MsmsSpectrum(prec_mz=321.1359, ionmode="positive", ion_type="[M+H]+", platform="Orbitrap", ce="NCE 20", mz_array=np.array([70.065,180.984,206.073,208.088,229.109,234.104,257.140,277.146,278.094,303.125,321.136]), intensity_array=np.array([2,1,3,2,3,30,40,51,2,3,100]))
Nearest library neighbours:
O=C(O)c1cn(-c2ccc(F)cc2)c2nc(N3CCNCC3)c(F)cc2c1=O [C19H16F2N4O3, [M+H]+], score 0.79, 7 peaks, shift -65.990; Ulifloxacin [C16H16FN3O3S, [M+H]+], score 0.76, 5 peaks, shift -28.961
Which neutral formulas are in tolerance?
C15H17FN4O3 (+0.5 ppm), C12H22Cl2N6 (+1.0 ppm), C11H21F4N2O2P (+3.0 ppm), C9H18FN8O2P (+3.7 ppm), C10H17F5N4O2 (+4.6 ppm); 25 CHNOPSFCl formulas within 5 ppm
Suggest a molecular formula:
C15H17FN4O3
Which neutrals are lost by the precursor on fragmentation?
CO2 (carbon dioxide) to 277.146
Which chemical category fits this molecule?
Naphthyridines
Functional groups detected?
carboxylic acid, secondary amine, pyridine, piperazine, aryl fluoride
SMILES:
CCn1cc(C(=O)O)c(=O)c2cc(F)c(N3CCNCC3)nc21
Substance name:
enoxacin
